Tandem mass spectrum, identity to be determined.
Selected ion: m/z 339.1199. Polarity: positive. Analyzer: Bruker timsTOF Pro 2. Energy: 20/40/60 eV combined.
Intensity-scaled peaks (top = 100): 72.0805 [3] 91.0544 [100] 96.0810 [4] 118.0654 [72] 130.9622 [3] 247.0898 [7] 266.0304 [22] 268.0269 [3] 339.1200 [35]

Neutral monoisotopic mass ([M+H]+): 339.1199 - 1.0073 = 338.1126 Da
Taking C16H22N2O2S2 from the 78 candidates at 10 ppm (+1.0 ppm error, RDBE 7).
Can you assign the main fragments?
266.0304 C12H12NO2S2+, loss of diethylamine (C4H11N)
118.0654 C8H8N+, loss of C8H15NO2S2
91.0544 C7H7+, loss of C9H16N2O2S2; benzyl/tropylium
Substructure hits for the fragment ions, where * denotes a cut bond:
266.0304 *Cc1ccc(CNS(=O)(=O)c2cccs2)cc1
118.0654 *Cc1ccc(CN*)cc1
Everything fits CCN(CC)Cc1ccc(CNS(=O)(=O)c2cccs2)cc1, a C16H22N2O2S2 molecule.
